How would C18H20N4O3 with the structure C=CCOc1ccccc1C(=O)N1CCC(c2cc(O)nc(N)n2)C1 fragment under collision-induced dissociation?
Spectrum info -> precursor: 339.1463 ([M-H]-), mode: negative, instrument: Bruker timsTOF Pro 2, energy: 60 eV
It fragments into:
177.0923 = 27, 177.0798 = 65 (C8H9N4O-), 160.0521 = 55, 160.0434 = 44 (C9H6NO2-), 135.0566 = 100, 134.0726 = 33, 131.0529 = 30 (C9H7O-)
